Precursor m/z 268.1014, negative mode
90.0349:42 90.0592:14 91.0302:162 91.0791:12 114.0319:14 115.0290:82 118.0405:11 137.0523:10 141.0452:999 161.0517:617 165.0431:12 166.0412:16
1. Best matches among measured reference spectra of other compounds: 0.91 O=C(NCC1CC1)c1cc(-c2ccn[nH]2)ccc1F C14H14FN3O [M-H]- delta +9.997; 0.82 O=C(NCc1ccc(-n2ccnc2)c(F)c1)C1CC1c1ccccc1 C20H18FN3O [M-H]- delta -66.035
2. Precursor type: [M-H]-
3. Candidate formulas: C13H19NO3S (+0.4 ppm), C11H13F2N5O (-0.5 ppm), C8H20ClN5OS (+3.6 ppm), C14H12FN5 (+3.7 ppm), C10H18ClF2N3O (-7.3 ppm); 19 CHNOPSFCl formulas within 10 ppm
4. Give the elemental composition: C14H12FN5
5. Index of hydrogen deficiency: 11
6. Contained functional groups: benzene ring; imidazole; aryl fluoride
7. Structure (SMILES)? Fc1cc(CNc2cnccn2)ccc1-n1ccnc1
8. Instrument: Bruker timsTOF Pro 2
9. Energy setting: 40 eV
10. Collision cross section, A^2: 163.7
